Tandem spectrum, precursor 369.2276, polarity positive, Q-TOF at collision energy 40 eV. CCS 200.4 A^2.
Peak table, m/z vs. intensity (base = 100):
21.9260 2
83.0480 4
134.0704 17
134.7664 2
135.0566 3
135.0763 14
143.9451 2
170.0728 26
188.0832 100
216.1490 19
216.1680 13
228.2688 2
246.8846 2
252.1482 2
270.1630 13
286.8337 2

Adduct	[M+Na]+
Formula	C19H30N4O2
Smiles	C1CN(c2ccc(CN(C)C)cn2)CCN1C(=O)CC1CCCCO1
Name	1-(4-{5-[(dimethylamino)methyl]pyridin-2-yl}piperazin-1-yl)-2-(oxan-2-yl)ethan-1-one
